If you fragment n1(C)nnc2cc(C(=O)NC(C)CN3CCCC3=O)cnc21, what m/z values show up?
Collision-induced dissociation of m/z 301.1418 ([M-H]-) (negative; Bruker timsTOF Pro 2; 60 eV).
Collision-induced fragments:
{"mz": [90.0232,91.0312,84.0460,105.0451,160.0483], "intensity": [1.00,0.58,0.18,0.04,0.02], "ion": ["","","C4H6NO-","C6H5N2-",""]}
CCS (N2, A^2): 176.6
